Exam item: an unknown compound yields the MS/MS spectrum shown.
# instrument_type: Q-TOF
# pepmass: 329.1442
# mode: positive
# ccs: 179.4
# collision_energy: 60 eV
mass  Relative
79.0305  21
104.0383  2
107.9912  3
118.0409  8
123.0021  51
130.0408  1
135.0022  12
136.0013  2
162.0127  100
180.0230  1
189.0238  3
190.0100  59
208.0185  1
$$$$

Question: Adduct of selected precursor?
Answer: [M+H]+
Question: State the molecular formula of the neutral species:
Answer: C17H20N4OS
Question: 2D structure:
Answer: C1CCCCC1N(C(=O)c1csc(-c2ncccn2)n1)C1CC1
